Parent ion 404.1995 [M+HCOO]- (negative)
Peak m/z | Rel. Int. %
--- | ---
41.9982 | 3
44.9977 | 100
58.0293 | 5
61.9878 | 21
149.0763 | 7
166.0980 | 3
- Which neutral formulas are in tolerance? C12H28ClF2N7O (+0.3 ppm), C20H26FN3O2 (+1.1 ppm), C15H27ClFN7 (+3.5 ppm); 20 CHNOPSFCl formulas within 5 ppm
- From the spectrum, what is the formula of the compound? C20H26FN3O2
- SMILES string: Cc1n[nH]c(C)c1CCC(=O)N1CCC(CO)(Cc2ccc(F)cc2)C1
- Which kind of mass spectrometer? Orbitrap ID-X
- CE: NCE 60
